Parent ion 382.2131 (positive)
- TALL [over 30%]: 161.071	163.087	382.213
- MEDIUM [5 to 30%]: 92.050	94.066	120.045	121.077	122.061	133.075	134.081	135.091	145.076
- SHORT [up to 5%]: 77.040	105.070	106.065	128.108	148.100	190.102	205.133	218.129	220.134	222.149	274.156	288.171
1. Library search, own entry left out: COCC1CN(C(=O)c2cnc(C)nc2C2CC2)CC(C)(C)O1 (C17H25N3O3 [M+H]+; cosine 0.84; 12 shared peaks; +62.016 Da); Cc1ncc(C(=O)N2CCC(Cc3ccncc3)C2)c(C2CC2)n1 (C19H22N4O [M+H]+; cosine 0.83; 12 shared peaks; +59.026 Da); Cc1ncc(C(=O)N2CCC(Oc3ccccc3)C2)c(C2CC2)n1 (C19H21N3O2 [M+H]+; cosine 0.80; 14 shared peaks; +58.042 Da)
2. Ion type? [M+H]+
3. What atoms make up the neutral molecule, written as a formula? C22H27N3O3
4. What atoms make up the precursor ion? C22H28N3O3+
5. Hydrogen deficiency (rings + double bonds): 11
6. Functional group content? amide; benzene ring; morpholine; pyrimidine
7. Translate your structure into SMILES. Cc1ncc(C(=O)N2CC(COc3ccccc3)OC(C)(C)C2)c(C2CC2)n1
8. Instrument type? Bruker timsTOF Pro 2
9. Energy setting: 40 eV
10. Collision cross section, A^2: 189.0
